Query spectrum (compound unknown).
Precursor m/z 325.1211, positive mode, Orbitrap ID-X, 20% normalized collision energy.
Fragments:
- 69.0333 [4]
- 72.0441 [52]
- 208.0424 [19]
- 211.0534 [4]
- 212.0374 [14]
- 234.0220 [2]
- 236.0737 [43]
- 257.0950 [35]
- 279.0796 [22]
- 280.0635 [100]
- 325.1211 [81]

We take [M+H]+, so the intact neutral weighs 325.1211 - 1.0073 = 324.1138 Da.
formula_candidates=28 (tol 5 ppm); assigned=C15H20N2O4S; error=-1.7 ppm; rdbe=7
Explaining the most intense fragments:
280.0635 C13H14NO4S+, loss of dimethylamine or ethylamine (C2H7N)
279.0796 C13H15N2O3S+, loss of ethanol (C2H6O)
257.0950 C11H17N2O3S+, loss of C4H4O
236.0737 C12H14NO2S+, loss of C3H7NO2
212.0374 C9H10NO3S+, loss of C6H11NO
211.0534 C9H11N2O2S+, loss of C6H10O2
208.0424 C10H10NO2S+, loss of C5H11NO2
72.0441 C3H6NO+, loss of C12H15NO3S
69.0333 C4H5O+, loss of C11H16N2O3S
Each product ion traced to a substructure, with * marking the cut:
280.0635 *C(=O)c1sc(NC(=O)C2CC2)c(C(=O)OCC)c1C
279.0796 *C(=O)c1c(NC(=O)C2CC2)sc(C(=O)N(C)C)c1C
257.0950 *Nc1sc(C(=O)N(C)C)c(C)c1C(=O)OCC
72.0441 *C(=O)N(C)C
Top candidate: ethyl 2-[(cyclopropylcarbonyl)amino]-5-[(dimethylamino)carbonyl]-4-methyl-3-thiophenecarboxylate, C15H20N2O4S, SMILES CCOC(=O)c1c(NC(=O)C2CC2)sc(C(=O)N(C)C)c1C
